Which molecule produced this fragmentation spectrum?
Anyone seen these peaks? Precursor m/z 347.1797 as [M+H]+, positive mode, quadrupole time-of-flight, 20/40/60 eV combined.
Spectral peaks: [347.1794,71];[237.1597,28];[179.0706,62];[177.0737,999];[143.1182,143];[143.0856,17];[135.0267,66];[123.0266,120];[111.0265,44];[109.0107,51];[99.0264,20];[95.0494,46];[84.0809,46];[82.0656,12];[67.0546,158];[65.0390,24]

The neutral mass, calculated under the [M+H]+ assumption, is 347.1797 - 1.0073 = 346.1724 Da.
The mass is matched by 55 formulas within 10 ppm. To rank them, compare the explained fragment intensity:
C16H27FN2O3S -0.6 ppm, 98%
C19H26N2O2S +2.7 ppm, 95%
C17H31O3PS -2.1 ppm, 87%
Equal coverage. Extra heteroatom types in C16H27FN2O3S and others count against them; C19H26N2O2S stands (+2.7 ppm, RDBE 8).
Product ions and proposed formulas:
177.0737 C11H13S+, loss of C8H14N2O2
143.1182 C7H15N2O+, loss of C12H12OS
135.0267 C8H7S+, loss of C11H20N2O2
123.0266 C7H7S+, loss of C12H20N2O2
67.0546 C5H7+, loss of C14H20N2O2S
Answer: N-{1-[1-(phenylsulfanyl)cyclopentanecarbonyl]piperidin-4-yl}acetamide; C19H26N2O2S; O=C(C)NC1CCN(C(=O)C2(Sc3ccccc3)CCCC2)CC1
